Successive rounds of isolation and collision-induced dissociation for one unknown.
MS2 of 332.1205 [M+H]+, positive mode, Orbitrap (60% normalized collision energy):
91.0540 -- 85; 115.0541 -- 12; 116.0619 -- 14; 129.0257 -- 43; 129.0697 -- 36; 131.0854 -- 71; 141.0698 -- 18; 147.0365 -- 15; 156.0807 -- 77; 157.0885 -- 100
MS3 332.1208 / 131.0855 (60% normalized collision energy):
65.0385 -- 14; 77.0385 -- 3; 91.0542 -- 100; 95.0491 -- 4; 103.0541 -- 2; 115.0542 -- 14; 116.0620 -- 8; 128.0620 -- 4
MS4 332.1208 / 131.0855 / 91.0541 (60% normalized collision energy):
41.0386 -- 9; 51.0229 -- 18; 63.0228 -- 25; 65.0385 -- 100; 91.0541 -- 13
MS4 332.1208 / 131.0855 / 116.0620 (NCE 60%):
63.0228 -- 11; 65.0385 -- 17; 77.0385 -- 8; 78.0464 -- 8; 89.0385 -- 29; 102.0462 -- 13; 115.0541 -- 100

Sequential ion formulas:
C17H16F2N3O2+, minus C7H5F2N3O2 gives C10H11+, minus C3H4 gives C7H7+
C17H16F2N3O2+, minus C7H5F2N3O2 gives C10H11+, minus CH3 gives C9H8+
Which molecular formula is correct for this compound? C17H15F2N3O2. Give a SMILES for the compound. O=C(c1cc(C(F)F)ncn1)N1CCC2(C1)OCc1ccccc12.
